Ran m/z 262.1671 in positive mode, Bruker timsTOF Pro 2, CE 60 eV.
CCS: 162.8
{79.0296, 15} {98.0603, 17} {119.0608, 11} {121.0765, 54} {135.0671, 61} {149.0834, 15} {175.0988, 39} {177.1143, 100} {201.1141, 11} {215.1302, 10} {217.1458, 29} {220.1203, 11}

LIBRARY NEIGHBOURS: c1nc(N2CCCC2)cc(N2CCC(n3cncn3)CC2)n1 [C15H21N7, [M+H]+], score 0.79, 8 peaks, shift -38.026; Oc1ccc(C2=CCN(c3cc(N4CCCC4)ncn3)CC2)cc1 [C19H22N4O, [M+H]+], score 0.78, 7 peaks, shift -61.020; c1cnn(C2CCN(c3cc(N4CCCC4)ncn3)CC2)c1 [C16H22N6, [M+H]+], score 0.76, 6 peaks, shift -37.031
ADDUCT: [M+H]+
FORMULA: C13H19N5O
GROUPS: amide, pyrrolidine, pyrimidine
SMILES: NC(=O)C1CCN(c2cc(N3CCCC3)ncn2)C1
